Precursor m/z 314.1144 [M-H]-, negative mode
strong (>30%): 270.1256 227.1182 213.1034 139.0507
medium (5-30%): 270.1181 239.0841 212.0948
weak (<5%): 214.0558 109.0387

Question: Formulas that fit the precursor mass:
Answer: C16H17N3O4 (-0.7 ppm), C16H23ClFNS (-2.2 ppm), C9H14F5N7 (-4.5 ppm); 44 CHNOPSFCl formulas within 10 ppm
Question: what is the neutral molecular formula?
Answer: C16H17N3O4
Question: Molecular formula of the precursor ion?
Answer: C16H16N3O4-
Question: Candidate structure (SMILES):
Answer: c1(C)cc(C)cc(C(NC(=O)c2ccc(=O)n(C)n2)C(=O)O)c1
Question: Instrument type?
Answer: Bruker timsTOF Pro 2
Question: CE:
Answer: 20/40/60 eV combined
Question: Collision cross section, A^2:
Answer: 270.7
